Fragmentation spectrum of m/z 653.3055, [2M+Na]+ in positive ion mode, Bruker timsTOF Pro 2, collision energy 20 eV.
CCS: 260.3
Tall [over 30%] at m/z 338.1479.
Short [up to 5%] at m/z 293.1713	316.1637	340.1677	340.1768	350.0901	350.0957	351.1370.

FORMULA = C17H21N3O3
